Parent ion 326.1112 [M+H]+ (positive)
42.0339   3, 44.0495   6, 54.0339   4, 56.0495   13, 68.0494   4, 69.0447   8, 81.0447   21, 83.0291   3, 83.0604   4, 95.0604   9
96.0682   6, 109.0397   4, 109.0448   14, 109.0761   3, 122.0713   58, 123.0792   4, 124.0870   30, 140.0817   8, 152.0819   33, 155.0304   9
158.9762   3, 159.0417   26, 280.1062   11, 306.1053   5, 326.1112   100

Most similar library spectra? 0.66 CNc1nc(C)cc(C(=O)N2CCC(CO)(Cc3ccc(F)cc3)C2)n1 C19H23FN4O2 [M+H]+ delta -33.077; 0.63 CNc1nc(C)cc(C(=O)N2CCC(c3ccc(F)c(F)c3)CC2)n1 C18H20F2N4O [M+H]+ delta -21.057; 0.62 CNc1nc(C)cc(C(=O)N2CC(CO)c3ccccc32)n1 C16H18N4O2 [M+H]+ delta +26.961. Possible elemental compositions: C15H14F3N3O2 (+0.3 ppm), C9H20Cl2F3N5 (-2.7 ppm), C18H16FN3S (-3.0 ppm), C11H16N7O3P (-4.0 ppm); 30 CHNOPSFCl formulas within 5 ppm. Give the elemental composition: C15H14F3N3O2. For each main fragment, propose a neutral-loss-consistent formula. 280.1062 C14H13F3N3+, 159.0417 C8H6F3+, 152.0819 C7H10N3O+, 124.0870 C6H10N3+, 122.0713 C6H8N3+, 109.0448 C7H6F+, 81.0447 C4H5N2+, 56.0495 C3H6N+. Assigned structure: O=C(C(O)c1cccc(C(F)(F)F)c1)N1CCn2ccnc2C1. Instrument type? Orbitrap ID-X, MSn scans merged into one pseudo-MS2. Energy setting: merged NCE 20/40/45/60.
